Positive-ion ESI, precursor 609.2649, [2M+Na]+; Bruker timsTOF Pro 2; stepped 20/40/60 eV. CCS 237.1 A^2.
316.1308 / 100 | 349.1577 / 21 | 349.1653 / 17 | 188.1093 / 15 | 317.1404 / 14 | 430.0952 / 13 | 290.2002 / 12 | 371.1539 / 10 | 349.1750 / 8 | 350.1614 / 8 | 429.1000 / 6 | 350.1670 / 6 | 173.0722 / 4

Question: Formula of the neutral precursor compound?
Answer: C14H19N3O4
Question: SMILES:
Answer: O(C)c1ccc(NC(=O)CN2CCCCC(O)C2=O)cn1
